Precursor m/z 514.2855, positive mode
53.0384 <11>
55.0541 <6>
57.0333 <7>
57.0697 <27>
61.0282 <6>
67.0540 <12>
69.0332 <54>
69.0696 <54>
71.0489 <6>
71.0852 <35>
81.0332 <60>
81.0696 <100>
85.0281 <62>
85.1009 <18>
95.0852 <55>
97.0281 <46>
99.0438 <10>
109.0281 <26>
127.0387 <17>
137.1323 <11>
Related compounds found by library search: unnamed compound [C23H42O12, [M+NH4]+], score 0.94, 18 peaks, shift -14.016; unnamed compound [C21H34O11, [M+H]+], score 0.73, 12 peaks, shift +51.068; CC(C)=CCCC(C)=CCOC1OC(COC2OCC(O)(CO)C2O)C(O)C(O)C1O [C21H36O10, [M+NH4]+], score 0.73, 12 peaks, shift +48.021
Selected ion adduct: [M+NH4]+
Which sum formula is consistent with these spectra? C22H40O12
Give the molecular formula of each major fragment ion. 97.0281 C5H5O2+, 95.0852 C7H11+, 85.0281 C4H5O2+, 81.0696 C6H9+, 81.0332 C5H5O+, 71.0852 C5H11+, 69.0696 C5H9+, 69.0332 C4H5O+
Substructure-indicative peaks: 57.0697 = butyl cation
What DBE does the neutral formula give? 3
So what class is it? Saccharolipids
Q: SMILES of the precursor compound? OC1C(OC2OC(CO)C(O)C(O)C2O)OC(COC(=O)CCCCCCC(C)C)C(O)C1O
MS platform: Orbitrap ID-X
Collision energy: NCE 60
